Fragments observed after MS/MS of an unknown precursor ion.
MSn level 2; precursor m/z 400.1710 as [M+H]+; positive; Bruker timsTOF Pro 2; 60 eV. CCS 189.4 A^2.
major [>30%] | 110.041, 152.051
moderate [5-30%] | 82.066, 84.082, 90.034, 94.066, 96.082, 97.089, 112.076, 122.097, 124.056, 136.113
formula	C18H26FN3O4S
smiles	CC(=O)Nc1cc(S(=O)(=O)N2CCCCC2C2CC(N)CCO2)ccc1F
